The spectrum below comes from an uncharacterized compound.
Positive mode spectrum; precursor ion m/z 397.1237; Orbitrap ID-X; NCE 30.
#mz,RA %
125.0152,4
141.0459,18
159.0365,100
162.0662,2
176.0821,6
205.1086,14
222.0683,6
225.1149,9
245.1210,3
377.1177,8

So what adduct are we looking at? [M+H]+. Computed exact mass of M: 396.1165. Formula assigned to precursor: C18H20ClF2N4O2+. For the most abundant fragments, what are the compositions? 377.1177 C18H19ClFN4O2+, 225.1149 C10H14FN4O+, 205.1086 C10H13N4O+, 159.0365 C6H5F2N2O+, 141.0459 C6H6FN2O+. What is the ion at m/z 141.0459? C6H6FN2O+. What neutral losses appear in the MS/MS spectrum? FH (hydrogen fluoride) to 377.1177. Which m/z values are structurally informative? 125.0152 = chlorobenzyl. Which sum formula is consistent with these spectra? C18H19ClF2N4O2. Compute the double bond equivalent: 10. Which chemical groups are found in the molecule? amide; benzene ring; piperazine; pyrazole; aryl chloride. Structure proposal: c1cc(CC(=O)N2CCN(C(=O)c3cn(C)nc3C(F)F)CC2)ccc1Cl.
